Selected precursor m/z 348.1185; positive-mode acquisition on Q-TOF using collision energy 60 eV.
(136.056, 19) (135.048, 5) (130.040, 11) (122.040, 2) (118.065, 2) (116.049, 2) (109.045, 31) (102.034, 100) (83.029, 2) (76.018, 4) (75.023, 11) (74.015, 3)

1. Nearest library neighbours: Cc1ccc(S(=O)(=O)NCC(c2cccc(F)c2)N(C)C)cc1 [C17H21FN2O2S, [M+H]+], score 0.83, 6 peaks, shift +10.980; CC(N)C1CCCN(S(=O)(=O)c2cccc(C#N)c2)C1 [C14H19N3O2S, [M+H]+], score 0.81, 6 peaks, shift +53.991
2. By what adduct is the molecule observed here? [M+H]+
3. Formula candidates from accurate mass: C16H17N3O6 (-1.5 ppm), C15H12F3N7 (+1.7 ppm), C17H18FN3O2S (+2.4 ppm), C15H20F2NO4P (+4.1 ppm), C16H17F4NO3 (-9.3 ppm); 77 CHNOPSFCl formulas within 10 ppm
4. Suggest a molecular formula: C17H18FN3O2S
5. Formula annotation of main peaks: 136.056 C8H7FN+; 109.045 C7H6F+; 102.034 C7H4N+; 75.023 C6H3+
6. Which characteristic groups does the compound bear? tertiary amine, nitrile, sulfonamide, benzene ring, aryl fluoride
7. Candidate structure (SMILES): CN(C)C(CNS(=O)(=O)c1cccc(C#N)c1)c1cccc(F)c1
